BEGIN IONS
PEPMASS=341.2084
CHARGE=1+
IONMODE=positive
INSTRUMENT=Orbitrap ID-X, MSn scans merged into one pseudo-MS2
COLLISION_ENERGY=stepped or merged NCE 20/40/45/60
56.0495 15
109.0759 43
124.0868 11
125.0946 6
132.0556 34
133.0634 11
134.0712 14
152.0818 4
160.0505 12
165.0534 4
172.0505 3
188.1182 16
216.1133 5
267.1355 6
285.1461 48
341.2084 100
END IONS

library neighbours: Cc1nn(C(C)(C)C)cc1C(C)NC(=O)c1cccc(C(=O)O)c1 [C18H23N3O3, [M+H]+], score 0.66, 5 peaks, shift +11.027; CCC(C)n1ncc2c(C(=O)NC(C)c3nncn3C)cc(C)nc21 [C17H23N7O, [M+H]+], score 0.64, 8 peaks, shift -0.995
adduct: [M+H]+
neutral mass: 340.2012
formula: C18H24N6O
fragments: 285.1461 C14H17N6O+; 132.0556 C7H6N3+; 109.0759 C6H9N2+
groups: amide, pyridine, pyrazole
smiles: CCC(C)n1ncc2c(C(=O)Nc3c(C)nn(C)c3C)cc(C)nc21
